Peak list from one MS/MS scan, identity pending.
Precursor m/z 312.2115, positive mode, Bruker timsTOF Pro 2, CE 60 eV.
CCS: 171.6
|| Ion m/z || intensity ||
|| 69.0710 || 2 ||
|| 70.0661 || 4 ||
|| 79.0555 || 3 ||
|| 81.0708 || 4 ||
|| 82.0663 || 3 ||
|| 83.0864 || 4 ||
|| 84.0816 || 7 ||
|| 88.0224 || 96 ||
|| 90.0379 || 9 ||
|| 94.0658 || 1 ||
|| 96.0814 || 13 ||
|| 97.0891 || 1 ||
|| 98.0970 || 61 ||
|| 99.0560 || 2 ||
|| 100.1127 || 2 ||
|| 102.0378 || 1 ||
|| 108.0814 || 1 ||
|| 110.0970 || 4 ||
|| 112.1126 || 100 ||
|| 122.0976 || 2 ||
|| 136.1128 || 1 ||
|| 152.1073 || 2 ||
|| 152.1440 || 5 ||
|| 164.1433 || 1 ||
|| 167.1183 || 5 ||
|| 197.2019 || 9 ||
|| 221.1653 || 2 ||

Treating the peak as [M+H]+ leaves a neutral of 312.2115 - 1.0073 = 311.2042 Da.
Even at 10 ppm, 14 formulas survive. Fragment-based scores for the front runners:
C16H29N3OS +3.5 ppm, 65%
C18H27F2NO -5.9 ppm, 58%
C13H25N7O2 -8.8 ppm, 62%
m/z 90.0379 is explained by C16H29N3OS as C3H8NS+; no subformula of C13H25N7O2 matches it.
C16H29N3OS (+3.5 ppm, RDBE 4) gives the best fit to the product ions.
Interpreting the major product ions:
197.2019 C12H25N2+, loss of C4H5NOS
167.1183 C9H15N2O+, loss of C7H15NS
152.1440 C10H18N+, loss of C6H12N2OS
112.1126 C7H14N+, loss of C9H16N2OS
98.0970 C6H12N+, loss of C10H18N2OS
96.0814 C6H10N+, loss of C10H20N2OS
90.0379 C3H8NS+, loss of C13H22N2O
88.0224 C3H6NS+, loss of C13H24N2O
84.0816 C5H10N+, loss of C11H20N2OS; tetrahydropyridinium (piperidine type)
The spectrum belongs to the C16H29N3OS compound CC1CCCCN1CC1CCCN(C(=O)C2CSCN2)C1.
